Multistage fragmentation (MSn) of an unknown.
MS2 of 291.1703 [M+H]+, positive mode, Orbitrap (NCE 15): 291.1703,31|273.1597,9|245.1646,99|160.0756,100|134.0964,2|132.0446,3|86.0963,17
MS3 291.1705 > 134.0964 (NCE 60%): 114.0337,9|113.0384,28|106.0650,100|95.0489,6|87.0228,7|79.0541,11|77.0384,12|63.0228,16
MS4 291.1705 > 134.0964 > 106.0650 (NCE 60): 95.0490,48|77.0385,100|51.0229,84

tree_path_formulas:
C16H23N2O3+ -(C7H11NO3)-> C9H12N+ -(C2H4)-> C7H8N+
{"formula": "C16H22N2O3", "smiles": "CCC(C)C(NC(=O)N1CCCc2ccccc21)C(=O)O"}
